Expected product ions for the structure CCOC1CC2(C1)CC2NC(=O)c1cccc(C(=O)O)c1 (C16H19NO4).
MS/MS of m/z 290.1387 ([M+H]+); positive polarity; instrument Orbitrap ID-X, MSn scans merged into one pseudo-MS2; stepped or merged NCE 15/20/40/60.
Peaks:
STRONG [>30%]: 65.0384,121.0282,149.0233
MEDIUM [5-30%]: 75.0228,97.0647,125.0961,139.0389,244.0968
